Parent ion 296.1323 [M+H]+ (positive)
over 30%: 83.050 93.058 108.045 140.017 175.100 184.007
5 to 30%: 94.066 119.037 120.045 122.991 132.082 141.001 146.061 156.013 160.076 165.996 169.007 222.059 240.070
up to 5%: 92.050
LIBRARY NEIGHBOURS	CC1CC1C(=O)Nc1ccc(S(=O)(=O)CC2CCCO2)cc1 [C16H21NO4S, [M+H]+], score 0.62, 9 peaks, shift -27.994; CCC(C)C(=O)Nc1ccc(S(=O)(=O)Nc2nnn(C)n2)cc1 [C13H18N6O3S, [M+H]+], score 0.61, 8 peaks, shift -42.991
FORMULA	C15H21NO3S
FRAGMENTS	184.007 C7H6NO3S+; 175.100 C11H13NO+; 140.017 C6H6NOS+; 93.058 C6H7N+; 83.050 C5H7O+
SMILES	CC1CC1C(=O)Nc1ccc(S(=O)(=O)C(C)(C)C)cc1
INSTRUMENT	Bruker timsTOF Pro 2
COLLISION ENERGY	40 eV
CCS	178.4
